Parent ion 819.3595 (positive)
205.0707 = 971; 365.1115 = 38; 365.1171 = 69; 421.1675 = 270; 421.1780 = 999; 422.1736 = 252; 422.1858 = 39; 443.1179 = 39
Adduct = [2M+Na]+
Formula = C20H23FN6O2
Precursor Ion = C40H46F2N12NaO4+
Instrument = Bruker timsTOF Pro 2
Collision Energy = 60 eV
Ccs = 274.7
